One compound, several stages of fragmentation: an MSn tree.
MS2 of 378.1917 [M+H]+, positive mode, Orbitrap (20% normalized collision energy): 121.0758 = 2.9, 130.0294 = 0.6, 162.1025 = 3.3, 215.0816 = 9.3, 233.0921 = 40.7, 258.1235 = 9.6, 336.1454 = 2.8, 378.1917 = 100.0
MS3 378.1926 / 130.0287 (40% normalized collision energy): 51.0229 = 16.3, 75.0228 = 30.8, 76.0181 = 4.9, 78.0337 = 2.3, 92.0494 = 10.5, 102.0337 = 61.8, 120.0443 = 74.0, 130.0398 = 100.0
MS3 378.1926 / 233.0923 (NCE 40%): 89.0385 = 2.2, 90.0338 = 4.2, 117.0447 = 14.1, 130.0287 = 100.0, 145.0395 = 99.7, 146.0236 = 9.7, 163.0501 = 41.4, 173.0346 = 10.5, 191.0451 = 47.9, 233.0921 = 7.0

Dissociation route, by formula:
C21H24N5O2+, minus C13H20N4O gives C8H4NO+
1. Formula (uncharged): C21H23N5O2
2. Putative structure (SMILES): c1cccc2c(C(=O)N3CCN(c4ccccn4)CC3)nn(C(C)C)c(=O)c12
